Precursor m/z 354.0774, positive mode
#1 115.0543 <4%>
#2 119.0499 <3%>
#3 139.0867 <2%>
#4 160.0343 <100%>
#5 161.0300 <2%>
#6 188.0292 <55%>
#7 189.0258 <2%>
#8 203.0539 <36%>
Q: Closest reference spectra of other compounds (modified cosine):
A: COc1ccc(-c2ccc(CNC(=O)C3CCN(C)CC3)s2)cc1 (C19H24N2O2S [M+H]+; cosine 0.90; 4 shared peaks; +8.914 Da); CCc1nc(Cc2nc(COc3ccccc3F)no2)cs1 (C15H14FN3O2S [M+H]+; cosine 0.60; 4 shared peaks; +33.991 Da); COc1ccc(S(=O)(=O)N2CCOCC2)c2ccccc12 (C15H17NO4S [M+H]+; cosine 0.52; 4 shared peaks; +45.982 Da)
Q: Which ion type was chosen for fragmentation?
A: [M+Na]+
Q: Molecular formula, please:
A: C17H17NO4S
Q: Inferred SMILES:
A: COc1ccc(-c2ccc(CNC(=O)C3(C(=O)O)CC3)s2)cc1
Q: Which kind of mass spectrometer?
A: Bruker timsTOF Pro 2
Q: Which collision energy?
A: 60 eV
Q: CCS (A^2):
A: 184.6
